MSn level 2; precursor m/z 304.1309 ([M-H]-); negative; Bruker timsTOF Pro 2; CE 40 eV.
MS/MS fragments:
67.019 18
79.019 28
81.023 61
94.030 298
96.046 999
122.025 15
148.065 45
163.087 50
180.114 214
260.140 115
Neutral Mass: 305.1376
Precursor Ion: C15H18N3O4-
Fragments: 260.140 C14H18N3O2-, 180.114 C9H14N3O-, 163.087 C9H11N2O-, 148.065 C8H8N2O-, 96.046 C5H6NO-, 94.030 C5H4NO-
Neutral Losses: CO2 (carbon dioxide) to 260.140
Formula: C15H19N3O4
Rdbe: 8
Groups: carboxylic acid; amide; furan; pyrazole
Smiles: Cc1nn(C)c(C)c1C(C)C(=O)NCc1ccc(C(=O)O)o1
